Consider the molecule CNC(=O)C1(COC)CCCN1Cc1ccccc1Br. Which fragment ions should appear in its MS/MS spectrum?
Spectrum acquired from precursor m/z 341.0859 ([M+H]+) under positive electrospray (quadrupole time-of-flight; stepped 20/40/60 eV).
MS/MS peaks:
Peak  m/z  norm. int.  Ion
1  89.039  6  C7H5+
2  90.047  10  C7H6+
3  168.965  100  C7H6Br+
4  278.018  2  C13H13BrNO+
5  282.049  78  C13H17BrNO+
6  309.061  8  C14H18BrN2O+
7  341.087  23  C15H22BrN2O2+
